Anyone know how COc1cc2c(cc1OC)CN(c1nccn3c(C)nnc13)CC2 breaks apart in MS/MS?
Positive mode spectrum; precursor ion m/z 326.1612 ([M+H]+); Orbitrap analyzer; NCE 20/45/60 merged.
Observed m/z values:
326.1607|1000 [C17H20N5O2+], 192.1019|58 [C11H14NO2+], 177.0910|230 [C11H13O2+], 165.0909|86 [C10H13O2+], 162.0774|95 [C7H8N5+], 162.0660|43, 150.0672|41, 149.0693|78 [C6H7N5+], 146.0723|150, 135.0662|103 [C6H7N4+], 121.0506|112 [C5H5N4+], 94.0397|51
